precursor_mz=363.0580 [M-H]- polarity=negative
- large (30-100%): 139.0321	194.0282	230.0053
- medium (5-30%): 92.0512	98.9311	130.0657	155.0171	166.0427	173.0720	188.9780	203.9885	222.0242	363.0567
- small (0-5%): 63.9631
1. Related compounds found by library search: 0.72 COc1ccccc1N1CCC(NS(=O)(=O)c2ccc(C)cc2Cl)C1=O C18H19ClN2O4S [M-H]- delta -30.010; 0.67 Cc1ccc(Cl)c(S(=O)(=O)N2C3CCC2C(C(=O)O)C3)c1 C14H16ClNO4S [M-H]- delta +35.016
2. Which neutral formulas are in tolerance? C17H17ClN2O3S (+1.2 ppm), C23H9FN2O2 (+1.3 ppm), C14H16Cl2F2N4O (-4.5 ppm), C18H15F2O4P (-6.4 ppm), C10H17ClF3N4O3P (-7.2 ppm); 155 CHNOPSFCl formulas within 10 ppm
3. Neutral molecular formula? C17H17ClN2O3S
4. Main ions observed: 230.0053 C9H9ClNO2S-, 194.0282 C9H8NO2S-, 173.0720 C10H9N2O-, 155.0171 C7H7O2S-, 92.0512 C6H6N-
5. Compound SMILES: Cc1cccc(S(=O)(=O)NC2CCN(c3ccccc3)C2=O)c1Cl
6. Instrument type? Bruker timsTOF Pro 2
7. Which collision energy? 40 eV
8. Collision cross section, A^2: 182.3
